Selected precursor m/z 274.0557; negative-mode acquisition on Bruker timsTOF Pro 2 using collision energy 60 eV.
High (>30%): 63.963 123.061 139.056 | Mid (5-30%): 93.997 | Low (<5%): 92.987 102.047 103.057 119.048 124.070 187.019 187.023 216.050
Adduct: [M-H]-
Formula: C11H14FNO4S
Smiles: Cc1cc(S(=O)(=O)N(C)CC(=O)O)cc(C)c1F
